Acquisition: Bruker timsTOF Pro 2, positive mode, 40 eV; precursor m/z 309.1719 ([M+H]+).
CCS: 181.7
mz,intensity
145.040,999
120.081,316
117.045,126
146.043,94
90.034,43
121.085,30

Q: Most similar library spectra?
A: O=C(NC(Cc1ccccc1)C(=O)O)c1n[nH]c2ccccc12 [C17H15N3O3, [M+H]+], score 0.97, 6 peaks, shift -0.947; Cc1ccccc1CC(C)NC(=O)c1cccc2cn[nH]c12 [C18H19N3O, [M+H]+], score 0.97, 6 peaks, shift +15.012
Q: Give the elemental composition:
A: C18H20N4O
Q: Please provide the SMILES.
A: CN(C)CCc1ccc(NC(=O)c2cccc3cn[nH]c23)cc1
